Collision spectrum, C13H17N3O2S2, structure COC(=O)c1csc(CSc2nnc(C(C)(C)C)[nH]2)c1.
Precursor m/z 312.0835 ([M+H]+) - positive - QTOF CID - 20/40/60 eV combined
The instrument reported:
94.996  4 <C5H3S+>
97.011  6 <C5H5S+>
125.006  32 <C6H5OS+>
155.017  100 <C7H7O2S+>
312.085  3 <C13H18N3O2S2+>
